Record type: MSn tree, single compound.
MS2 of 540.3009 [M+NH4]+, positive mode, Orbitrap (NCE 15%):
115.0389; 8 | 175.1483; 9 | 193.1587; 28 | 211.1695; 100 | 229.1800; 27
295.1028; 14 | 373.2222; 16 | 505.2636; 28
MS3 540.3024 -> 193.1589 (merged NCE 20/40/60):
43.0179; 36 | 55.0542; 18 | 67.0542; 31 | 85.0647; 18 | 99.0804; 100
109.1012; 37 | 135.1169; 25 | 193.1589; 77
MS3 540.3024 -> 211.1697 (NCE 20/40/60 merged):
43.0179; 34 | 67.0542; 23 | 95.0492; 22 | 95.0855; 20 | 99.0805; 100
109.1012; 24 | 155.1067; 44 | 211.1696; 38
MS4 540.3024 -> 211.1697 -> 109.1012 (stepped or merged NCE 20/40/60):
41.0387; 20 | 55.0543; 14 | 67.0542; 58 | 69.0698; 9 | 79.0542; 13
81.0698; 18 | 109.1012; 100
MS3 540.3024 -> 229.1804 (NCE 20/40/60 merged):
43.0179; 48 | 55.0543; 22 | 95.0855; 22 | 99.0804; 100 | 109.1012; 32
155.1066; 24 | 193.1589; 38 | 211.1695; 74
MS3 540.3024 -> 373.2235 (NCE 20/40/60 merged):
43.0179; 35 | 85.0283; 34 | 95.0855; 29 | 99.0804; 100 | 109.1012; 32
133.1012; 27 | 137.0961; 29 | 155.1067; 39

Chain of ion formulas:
C24H46NO12+ -(C11H25NO11)-> C13H21O+
C24H46NO12+ -(C11H23NO10)-> C13H23O2+ -(C5H10O2)-> C8H13+
C24H46NO12+ -(C11H21NO9)-> C13H25O3+
C24H46NO12+ -(C5H13NO5)-> C19H33O7+
formula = C24H42O12
class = Organooxygen compounds / Carbohydrates and carbohydrate conjugates
smiles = OC1C(COC2OCC(O)(CO)C2O)OC(OC2CC(C)(C)C3(CCC(C)O3)C(C)(O)C2)C(O)C1O
